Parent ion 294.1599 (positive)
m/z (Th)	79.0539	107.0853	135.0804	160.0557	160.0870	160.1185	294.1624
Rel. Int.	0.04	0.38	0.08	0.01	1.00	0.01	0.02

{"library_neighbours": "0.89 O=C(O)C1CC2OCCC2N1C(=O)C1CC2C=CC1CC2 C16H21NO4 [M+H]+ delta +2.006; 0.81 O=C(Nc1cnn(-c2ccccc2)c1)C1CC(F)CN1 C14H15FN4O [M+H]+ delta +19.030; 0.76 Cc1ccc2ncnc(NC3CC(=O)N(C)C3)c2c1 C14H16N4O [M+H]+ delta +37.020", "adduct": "[M+H]+", "candidate_formulas": "C10H20F5N3O (-0.1 ppm), C18H19N3O (-0.6 ppm), C8H17F2N9O (+0.7 ppm), C10H23N5O3S (+1.6 ppm), C13H19F4N3 (+3.8 ppm); 8 CHNOPSFCl formulas within 5 ppm", "formula": "C18H19N3O", "fragments": "160.0870 C9H10N3+; 135.0804 C9H11O+; 107.0853 C8H11+", "smiles": "O=C(Nc1[nH]ncc1-c1ccccc1)C1CC2C=CC1CC2", "instrument": "Orbitrap ID-X", "collision_energy": "20% (normalized)"}
